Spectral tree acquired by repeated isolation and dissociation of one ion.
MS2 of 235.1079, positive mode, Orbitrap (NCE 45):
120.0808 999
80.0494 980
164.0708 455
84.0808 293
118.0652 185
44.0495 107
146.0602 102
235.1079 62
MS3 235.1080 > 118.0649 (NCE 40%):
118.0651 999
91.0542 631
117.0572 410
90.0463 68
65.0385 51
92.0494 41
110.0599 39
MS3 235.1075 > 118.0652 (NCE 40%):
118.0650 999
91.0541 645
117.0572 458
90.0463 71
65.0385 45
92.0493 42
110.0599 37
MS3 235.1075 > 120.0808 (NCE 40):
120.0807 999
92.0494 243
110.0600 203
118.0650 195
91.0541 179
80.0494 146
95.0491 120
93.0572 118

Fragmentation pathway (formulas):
C12H15N2O3+ -(C4H7NO3)-> C8H8N+
C12H15N2O3+ -(C4H7NO3)-> C8H8N+
C12H15N2O3+ -(C4H5NO3)-> C8H10N+
1. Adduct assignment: [M+H]+
2. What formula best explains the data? C12H14N2O3
3. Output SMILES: CCN1C(=O)CC(C(=O)O)C1c1cccnc1
